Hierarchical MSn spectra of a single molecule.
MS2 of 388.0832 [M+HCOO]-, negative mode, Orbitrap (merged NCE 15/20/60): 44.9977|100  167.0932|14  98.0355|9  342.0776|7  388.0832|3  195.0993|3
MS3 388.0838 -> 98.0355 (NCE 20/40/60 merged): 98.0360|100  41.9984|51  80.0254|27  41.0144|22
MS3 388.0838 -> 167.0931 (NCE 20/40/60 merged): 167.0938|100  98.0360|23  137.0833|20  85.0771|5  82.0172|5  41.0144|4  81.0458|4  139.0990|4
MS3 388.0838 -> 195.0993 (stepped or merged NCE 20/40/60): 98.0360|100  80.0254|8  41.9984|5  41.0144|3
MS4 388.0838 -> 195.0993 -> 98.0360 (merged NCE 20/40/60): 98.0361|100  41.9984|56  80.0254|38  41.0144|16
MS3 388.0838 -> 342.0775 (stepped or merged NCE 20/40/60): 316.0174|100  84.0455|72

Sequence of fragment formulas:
C16H20Cl2N3O4- -(CH2O2)-> C15H18Cl2N3O2-
FORMULA	C15H19Cl2N3O2
SMILES	CC(CN1CCCC1=O)NC(=O)NCc1cccc(Cl)c1Cl
